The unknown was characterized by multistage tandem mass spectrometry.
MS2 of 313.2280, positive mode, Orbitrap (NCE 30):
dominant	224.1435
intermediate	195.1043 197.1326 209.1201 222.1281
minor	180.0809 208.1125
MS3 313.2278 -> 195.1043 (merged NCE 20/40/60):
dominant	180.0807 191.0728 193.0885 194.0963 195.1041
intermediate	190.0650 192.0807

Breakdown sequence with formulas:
C20H29N2O+ -(C6H16NO)-> C14H13N+
Ionized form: [M+H]+. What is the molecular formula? C20H28N2O. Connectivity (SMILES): CCc1cccc(CC)c1C(OCCN(C)C)c1ccncc1.
